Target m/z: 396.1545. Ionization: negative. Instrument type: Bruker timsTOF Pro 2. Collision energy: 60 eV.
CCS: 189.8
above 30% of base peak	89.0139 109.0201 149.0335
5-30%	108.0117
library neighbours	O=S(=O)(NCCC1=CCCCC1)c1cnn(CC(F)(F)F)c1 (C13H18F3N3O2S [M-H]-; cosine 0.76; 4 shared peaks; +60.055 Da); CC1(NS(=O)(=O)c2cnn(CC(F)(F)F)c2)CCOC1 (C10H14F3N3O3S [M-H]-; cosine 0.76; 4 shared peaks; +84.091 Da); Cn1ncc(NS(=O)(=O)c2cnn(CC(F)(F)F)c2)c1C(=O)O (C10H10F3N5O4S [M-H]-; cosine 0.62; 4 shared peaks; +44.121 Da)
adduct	[M+HCOO]-
neutral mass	351.1558
formula	C18H20F3N3O
fragments	149.0335 C5H4F3N2-; 109.0201 C5H2FN2-; 89.0139 C5HN2-
rdbe	9
smiles	O=C(NCC1(c2ccccc2)CCCC1)c1cnn(CC(F)(F)F)c1
name	N-[(1-phenylcyclopentyl)methyl]-1-(2,2,2-trifluoroethyl)-1H-pyrazole-4-carboxamide
